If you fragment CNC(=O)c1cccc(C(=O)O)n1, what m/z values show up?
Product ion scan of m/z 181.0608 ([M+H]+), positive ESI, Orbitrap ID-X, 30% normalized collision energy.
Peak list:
- 58.0286, 7 C2H4NO+
- 78.0336, 3 C5H4N+
- 92.0492, 6 C6H6N+
- 94.0286, 5 C5H4NO+
- 96.0442, 7 C5H6NO+
- 104.0129, 10 C6H2NO+
- 107.0602, 4 C6H7N2+
- 112.0391, 2
- 119.0602, 14 C7H7N2+
- 122.0235, 3 C6H4NO2+
- 135.0551, 100 C7H7N2O+
- 140.0340, 70
- 163.0501, 28 C8H7N2O2+
- 181.0607, 11 C8H9N2O3+
